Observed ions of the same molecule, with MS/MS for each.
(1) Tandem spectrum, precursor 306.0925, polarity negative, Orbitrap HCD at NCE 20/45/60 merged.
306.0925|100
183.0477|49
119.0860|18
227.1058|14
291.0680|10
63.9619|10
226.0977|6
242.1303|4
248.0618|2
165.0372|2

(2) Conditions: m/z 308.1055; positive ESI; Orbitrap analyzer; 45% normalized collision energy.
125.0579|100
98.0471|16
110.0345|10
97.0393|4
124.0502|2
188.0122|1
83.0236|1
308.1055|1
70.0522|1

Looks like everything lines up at 307.0998 from 306.0925 as [M-H]-; 307.0982 from 308.1055 as [M+H]+ neutral.
formula	C14H17N3O3S
fragments	from the [M-H]- precursor, 291.0680 C13H13N3O3S-, 183.0477 C9H11O2S-, 119.0860 C9H11-, 63.9619 O2S-
smiles	COc1ncc(NS(=O)(=O)c2c(C)cc(C)cc2C)cn1
